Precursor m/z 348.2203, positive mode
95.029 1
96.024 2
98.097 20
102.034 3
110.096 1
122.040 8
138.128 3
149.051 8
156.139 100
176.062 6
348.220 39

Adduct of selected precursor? [M+H]+
What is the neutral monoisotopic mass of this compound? 347.2121
Which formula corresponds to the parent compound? C18H26FN5O
Note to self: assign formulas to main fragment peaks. 176.062 C9H7FN3+; 156.139 C9H18NO+; 122.040 C7H5FN+; 98.097 C6H12N+
Fragment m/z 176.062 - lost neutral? C9H20N2O
Proposed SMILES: CC(O)CN1CCC(CNCc2ccc(-n3cncn3)c(F)c2)CC1
Which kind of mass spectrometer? Bruker timsTOF Pro 2
Energy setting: stepped 20/40/60 eV
Collision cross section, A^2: 175.2
